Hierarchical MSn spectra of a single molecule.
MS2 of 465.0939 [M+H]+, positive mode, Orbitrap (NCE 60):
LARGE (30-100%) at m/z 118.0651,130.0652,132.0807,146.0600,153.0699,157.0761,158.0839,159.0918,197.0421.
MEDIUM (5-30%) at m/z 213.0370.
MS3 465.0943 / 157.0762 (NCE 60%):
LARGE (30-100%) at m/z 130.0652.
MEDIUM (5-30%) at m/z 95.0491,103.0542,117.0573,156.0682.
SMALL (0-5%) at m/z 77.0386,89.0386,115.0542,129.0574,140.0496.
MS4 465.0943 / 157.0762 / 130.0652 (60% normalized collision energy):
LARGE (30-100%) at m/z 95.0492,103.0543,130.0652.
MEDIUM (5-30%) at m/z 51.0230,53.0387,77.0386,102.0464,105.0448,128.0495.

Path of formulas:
C24H21N2O4S2+, minus C14H12O4S2 gives C10H9N2+, minus CHN gives C9H8N+
Molecular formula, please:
C24H20N2O4S2
Report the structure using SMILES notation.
Cc1ccc(C#Cc2ccc(S(=O)(=O)NC(Cc3c[nH]c4ccccc34)C(=O)O)s2)cc1
